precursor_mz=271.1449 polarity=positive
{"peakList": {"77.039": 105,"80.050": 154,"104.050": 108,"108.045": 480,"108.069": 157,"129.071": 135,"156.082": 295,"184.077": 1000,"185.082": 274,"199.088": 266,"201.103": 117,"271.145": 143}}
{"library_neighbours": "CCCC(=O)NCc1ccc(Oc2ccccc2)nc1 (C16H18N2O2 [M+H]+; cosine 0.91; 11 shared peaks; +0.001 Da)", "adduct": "[M+H]+", "neutral_mass": "270.1368", "formula": "C16H18N2O2", "diagnostic_ions": "77.039 = phenyl", "groups": "amide, benzene ring, pyridine", "smiles": "CC(C)C(=O)NCc1ccc(Oc2ccccc2)nc1", "instrument": "Bruker timsTOF Pro 2", "collision_energy": "40 eV", "ccs": "167.9"}
